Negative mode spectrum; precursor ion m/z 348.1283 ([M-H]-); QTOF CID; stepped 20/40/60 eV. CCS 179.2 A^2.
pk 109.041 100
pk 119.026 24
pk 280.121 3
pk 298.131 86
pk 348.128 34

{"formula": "C16H17F2N5O2", "fragments": "298.131 C15H16N5O2-; 119.026 C6H3N2O-; 109.041 C5H5N2O-", "rdbe": "10", "smiles": "O=C(Nc1ncccc1OC(F)F)C1CCN(c2cnccn2)CC1"}
